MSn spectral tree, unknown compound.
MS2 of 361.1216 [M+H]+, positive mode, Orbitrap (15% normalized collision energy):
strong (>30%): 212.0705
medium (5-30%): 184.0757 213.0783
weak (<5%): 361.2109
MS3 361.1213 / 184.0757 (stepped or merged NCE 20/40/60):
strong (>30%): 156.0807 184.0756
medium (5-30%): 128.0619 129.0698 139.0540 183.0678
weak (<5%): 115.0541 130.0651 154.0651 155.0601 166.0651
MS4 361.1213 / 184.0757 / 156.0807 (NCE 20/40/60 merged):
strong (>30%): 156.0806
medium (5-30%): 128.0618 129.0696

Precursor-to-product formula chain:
C18H21N2O4S+, minus C6H11NO3S gives C12H10NO+, minus CO gives C11H10N+
{"formula": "C18H20N2O4S", "smiles": "COc1cc2c(cc1NS(=O)(=O)N1CCCCC1)oc1ccccc12"}
